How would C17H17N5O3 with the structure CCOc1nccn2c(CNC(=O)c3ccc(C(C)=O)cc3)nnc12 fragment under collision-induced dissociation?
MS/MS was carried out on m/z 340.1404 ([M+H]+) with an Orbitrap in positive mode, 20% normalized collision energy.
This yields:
147.044=0.41 C9H7O2+
165.077=0.03 C7H9N4O+
177.077=0.19 C8H9N4O+
312.110=0.25 C15H14N5O3+
340.141=1.00 C17H18N5O3+
